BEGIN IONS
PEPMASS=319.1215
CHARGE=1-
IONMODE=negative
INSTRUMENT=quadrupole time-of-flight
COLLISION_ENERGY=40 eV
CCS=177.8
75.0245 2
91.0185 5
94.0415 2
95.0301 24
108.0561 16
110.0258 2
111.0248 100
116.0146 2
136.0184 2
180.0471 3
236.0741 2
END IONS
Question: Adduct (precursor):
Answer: [M-H]-
Question: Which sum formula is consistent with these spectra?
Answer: C15H17FN4O3
Question: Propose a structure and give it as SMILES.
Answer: COc1cccc(F)c1C(=O)NCC1CCC(c2ncn[nH]2)O1
